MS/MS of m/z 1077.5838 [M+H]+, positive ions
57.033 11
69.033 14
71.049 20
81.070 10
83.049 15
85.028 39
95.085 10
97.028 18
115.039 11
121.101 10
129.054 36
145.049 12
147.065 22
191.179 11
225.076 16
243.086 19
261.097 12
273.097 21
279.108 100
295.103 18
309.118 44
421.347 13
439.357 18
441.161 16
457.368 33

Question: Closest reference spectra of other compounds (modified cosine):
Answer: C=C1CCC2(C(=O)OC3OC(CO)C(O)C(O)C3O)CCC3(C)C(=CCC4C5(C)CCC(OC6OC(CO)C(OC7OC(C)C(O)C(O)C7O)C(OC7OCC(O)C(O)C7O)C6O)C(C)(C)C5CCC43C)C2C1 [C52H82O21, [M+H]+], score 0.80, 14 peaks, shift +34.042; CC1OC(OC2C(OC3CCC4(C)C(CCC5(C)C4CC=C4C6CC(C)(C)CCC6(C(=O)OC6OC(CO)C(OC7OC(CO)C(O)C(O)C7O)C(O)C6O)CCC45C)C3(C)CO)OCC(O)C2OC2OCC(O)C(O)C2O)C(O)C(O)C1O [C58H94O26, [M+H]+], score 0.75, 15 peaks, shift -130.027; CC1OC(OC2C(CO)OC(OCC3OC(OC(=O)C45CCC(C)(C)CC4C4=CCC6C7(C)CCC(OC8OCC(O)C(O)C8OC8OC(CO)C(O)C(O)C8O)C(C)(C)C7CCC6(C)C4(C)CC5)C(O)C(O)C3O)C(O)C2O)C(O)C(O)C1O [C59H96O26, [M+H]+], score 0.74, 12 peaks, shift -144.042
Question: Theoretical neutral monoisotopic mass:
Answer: 1076.5767
Question: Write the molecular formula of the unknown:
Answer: C53H88O22
Question: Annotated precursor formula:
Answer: C53H89O22+
Question: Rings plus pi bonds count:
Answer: 10
Question: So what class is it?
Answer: Lipids and lipid-like molecules > Prenol lipids > Triterpenoids
Question: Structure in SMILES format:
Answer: OC1C(OC2C(OC3COC(OC4CCC5(C)C(CCC6(C)C5CCC57OCC8(CCC(C)(CO)CC85)C(O)CC67C)C4(C)C)C(OC4OC(CO)C(O)C(O)C4O)C3O)OC(CO)C(O)C2O)OC(C)C(O)C1O
Question: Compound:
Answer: ardisicrenoside A
Question: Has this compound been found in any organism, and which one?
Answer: Ardisia japonica, Ardisia crenata, Ardisia mamillata
Question: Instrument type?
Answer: Orbitrap ID-X, MSn scans merged into one pseudo-MS2
Question: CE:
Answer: merged NCE 15/20/40/60
